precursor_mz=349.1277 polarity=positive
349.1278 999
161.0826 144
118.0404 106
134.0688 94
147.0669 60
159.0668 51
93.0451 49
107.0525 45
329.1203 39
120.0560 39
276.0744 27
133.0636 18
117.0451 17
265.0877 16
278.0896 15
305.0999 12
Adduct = [M+H]+
Candidate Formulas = C13H27Cl2FN2OS (-0.3 ppm), C9H17ClF4N8 (+1.0 ppm), C17H15F3N4O (+1.8 ppm), C9H25N4O6PS (-8.1 ppm); 89 CHNOPSFCl formulas within 10 ppm
Formula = C17H15F3N4O
Fragments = 161.0826 C8H9N4+; 147.0669 C7H7N4+; 118.0404 C6H4N3+
Smiles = c1cc2c(N3CCOC(c4cccc(C(F)(F)F)c4)C3)ncnc2[nH]1
Name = 4-{7H-pyrrolo[2,3-d]pyrimidin-4-yl}-2-[3-(trifluoromethyl)phenyl]morpholine
Instrument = Bruker timsTOF Pro 2
Collision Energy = stepped 20/40/60 eV
Ccs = 177.7
